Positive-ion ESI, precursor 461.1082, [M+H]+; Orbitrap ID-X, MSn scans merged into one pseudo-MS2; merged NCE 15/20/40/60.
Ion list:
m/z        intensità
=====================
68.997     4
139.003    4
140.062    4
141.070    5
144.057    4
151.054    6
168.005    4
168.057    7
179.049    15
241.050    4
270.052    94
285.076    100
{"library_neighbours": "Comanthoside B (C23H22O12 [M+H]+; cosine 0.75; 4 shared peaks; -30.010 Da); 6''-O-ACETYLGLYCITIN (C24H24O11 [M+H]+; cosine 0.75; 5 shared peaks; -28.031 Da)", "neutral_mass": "460.1006", "candidate_formulas": "C17H17N8O6P (+0.1 ppm), C22H20O11 (+0.8 ppm), C18H23Cl2FN6OS (-1.3 ppm); 202 CHNOPSFCl formulas within 5 ppm", "formula": "C22H20O11", "fragments": "285.076 C16H13O5+, 270.052 C15H10O5+, 241.050 C14H9O4+, 139.003 C6H3O4+, 68.997 C3HO2+", "neutral_losses": "C6H8O6 (an anhydro-hexuronic acid) to 285.076", "class": "Phenylpropanoids and polyketides > Flavonoids > Flavonoid glycosides", "smiles": "C1(Oc2cc(O)c3c(=O)cc(-c4ccccc4)oc3c2OC)OC(C(=O)O)C(O)C(O)C1O", "name": "Wogonoside"}
